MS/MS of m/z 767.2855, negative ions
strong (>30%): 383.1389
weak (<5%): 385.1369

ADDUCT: [2M-H]-
NEUTRAL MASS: 384.1465
FORMULA: C19H21ClN6O
PRECURSOR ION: C38H41Cl2N12O2-
FRAGMENTS: 383.1389 C19H20ClN6O-
INSTRUMENT: Bruker timsTOF Pro 2
COLLISION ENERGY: 20 eV
CCS: 258.9
